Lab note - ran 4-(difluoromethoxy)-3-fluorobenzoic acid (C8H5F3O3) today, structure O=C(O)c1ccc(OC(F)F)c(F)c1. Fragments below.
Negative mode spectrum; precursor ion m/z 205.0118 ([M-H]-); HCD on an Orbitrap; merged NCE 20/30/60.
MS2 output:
SMALL [≤ 5 %]: 41.0029, 113.0204 [C6H3F2-], 121.0091 [C7H2FO-]. MEDIUM [5–30 %]: 73.0078 [C6H-], 91.0184 [C6H3O-], 141.0153 [C7H3F2O-], 205.0112 [C8H4F3O3-]. LARGE [> 30 %]: 93.0141 [C6H2F-], 111.0247 [C6H4FO-], 161.0213 [C7H4F3O-].
